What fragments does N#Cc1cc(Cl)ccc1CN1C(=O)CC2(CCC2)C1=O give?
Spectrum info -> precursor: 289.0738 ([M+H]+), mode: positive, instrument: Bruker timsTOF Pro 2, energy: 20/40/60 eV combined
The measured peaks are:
#MZ | INTENSITY
95.050 | 10
114.034 | 11
115.042 | 4
123.000 | 31
130.054 | 2
132.069 | 3
150.011 | 100
167.038 | 81
193.017 | 13
261.080 | 29
289.075 | 12
Ion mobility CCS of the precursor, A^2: 162.5
